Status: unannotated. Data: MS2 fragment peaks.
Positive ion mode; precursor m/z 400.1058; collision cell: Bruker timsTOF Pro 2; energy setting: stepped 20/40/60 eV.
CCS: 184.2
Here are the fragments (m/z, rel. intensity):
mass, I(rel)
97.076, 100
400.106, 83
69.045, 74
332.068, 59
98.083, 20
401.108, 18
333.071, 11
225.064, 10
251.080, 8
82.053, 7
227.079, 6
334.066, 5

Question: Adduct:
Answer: [M+H]+
Question: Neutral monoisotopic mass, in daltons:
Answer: 399.0977
Question: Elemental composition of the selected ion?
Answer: C16H17F3N5O2S+
Question: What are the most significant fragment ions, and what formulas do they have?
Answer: 332.068 C13H13F3N3O2S+, 97.076 C5H9N2+, 82.053 C4H6N2+, 69.045 C3H5N2+
Question: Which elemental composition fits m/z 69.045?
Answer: C3H5N2+
Question: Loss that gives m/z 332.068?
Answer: C3H4N2
Question: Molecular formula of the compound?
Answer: C16H16F3N5O2S
Question: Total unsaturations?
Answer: 10
Question: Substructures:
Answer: tertiary amine, nitrile, sulfonamide, benzene ring, piperazine, imidazole, trifluoromethyl
Question: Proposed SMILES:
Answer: CN1CCN(S(=O)(=O)c2ccc(C(F)(F)F)cc2C#N)CC1c1ncc[nH]1
